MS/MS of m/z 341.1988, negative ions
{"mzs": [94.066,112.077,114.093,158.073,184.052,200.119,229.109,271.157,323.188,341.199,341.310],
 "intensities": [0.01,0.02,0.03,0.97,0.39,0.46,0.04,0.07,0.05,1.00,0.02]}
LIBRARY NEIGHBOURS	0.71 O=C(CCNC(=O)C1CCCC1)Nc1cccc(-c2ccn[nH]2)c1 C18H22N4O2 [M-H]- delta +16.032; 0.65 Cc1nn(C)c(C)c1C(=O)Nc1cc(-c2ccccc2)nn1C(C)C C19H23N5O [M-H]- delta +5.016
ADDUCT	[M-H]-
NEUTRAL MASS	342.2056
FORMULA	C19H26N4O2
FRAGMENTS	323.188 C19H23N4O-; 271.157 C15H19N4O-; 229.109 C12H13N4O-; 200.119 C12H14N3-; 184.052 C10H6N3O-; 158.073 C9H8N3-
NEUTRAL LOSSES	H2O (water) to 323.188
RDBE	9
SMILES	CC(C)n1nc(-c2ccccc2)cc1NC(=O)N(C)CC(O)C1CC1
INSTRUMENT	Bruker timsTOF Pro 2
COLLISION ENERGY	stepped 20/40/60 eV
CCS	192.9
